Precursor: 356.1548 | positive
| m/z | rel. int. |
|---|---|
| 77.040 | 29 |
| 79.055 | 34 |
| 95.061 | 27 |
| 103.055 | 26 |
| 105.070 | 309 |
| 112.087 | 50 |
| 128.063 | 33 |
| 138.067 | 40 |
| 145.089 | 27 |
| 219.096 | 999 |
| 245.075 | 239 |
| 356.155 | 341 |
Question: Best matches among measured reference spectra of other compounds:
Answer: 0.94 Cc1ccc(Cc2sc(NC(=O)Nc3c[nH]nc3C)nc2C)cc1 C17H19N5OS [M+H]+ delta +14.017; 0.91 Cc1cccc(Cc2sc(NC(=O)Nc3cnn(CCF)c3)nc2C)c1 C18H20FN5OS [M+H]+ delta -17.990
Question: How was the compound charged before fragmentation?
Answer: [M+H]+
Question: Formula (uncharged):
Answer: C18H21N5OS
Question: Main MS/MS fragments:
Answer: 245.075 C13H13N2OS+, 219.096 C12H15N2S+, 138.067 C6H8N3O+, 112.087 C5H10N3+, 105.070 C8H9+
Question: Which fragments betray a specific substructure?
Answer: 77.040 = phenyl
Question: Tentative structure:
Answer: Cc1ccc(Cc2sc(NC(=O)Nc3c(C)n[nH]c3C)nc2C)cc1
Question: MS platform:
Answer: Bruker timsTOF Pro 2
Question: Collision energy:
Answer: 20/40/60 eV combined
Question: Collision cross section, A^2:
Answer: 192.4
